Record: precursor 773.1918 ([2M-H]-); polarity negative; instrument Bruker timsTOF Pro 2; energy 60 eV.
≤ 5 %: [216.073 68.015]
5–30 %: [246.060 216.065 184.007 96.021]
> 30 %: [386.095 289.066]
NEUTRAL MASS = 387.1001
FORMULA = C17H17N5O4S
SMILES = Cc1ccc(NS(=O)(=O)c2ccc(C(=O)NCc3n[nH]c(=O)[nH]3)cc2)cc1
